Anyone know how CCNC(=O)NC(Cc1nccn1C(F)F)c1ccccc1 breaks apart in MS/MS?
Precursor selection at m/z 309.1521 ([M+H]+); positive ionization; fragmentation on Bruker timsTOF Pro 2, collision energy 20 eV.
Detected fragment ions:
```
(106.0656, 6) "C7H8N+",
(133.0577, 23) "C5H7F2N2+",
(221.0893, 100) "C12H11F2N2+",
(238.1155, 12) "C12H14F2N3+",
(264.0950, 73) "C13H12F2N3O+",
(309.1530, 3) "C15H19F2N4O+"
```
Collision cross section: 169.8
